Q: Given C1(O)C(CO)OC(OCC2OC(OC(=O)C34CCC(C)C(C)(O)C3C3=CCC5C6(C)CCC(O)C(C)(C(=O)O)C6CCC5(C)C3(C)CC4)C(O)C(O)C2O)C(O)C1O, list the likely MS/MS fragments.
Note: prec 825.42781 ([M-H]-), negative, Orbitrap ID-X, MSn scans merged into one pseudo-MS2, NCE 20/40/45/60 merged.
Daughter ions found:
over 30%: m/z 501.32046	483.31039
5 to 30%: m/z 439.31998	457.33055	101.02400	59.01347	825.42438	71.01348
